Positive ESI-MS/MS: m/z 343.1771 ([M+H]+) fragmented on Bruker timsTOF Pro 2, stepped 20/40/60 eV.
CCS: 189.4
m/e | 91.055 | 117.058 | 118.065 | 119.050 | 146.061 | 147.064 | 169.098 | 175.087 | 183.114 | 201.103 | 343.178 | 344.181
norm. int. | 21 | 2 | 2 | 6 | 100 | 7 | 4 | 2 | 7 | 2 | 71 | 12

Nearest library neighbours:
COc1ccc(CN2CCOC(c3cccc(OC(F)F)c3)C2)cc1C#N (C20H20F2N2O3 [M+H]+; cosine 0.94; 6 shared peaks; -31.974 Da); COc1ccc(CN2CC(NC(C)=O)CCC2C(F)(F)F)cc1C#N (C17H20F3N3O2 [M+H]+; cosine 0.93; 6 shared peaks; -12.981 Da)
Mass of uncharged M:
342.1692
Formula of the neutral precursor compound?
C18H22N4O3
Substructure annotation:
amide; lactam; methoxy; tertiary amine; nitrile; benzene ring
Please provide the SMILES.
CNC(=O)C1CC(=O)N(C2CN(Cc3ccc(OC)c(C#N)c3)C2)C1
